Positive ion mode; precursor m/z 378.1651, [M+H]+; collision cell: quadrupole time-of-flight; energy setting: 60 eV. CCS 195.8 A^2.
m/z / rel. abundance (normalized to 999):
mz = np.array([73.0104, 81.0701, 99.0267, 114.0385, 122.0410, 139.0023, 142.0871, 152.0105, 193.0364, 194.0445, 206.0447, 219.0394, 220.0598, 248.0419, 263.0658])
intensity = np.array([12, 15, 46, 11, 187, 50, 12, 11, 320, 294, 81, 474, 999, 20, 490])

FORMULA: C19H24FN3O2S
SMILES: c1cc(F)ccc1-c1nc(C)c(C(C)NC(=O)N2CCC(CO)CC2)s1
